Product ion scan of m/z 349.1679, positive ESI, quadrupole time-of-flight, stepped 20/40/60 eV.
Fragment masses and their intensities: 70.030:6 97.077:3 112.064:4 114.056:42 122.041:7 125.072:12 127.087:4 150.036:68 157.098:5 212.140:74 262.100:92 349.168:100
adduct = [M+H]+
neutral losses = C4H9NO (morpholine) to 262.100
formula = C17H21FN4O3
name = 6-fluoro-2-{[4-(morpholine-4-carbonyl)piperazin-1-yl]methyl}-1,3-benzoxazole
smiles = O=C(N1CCOCC1)N1CCN(Cc2nc3ccc(F)cc3o2)CC1
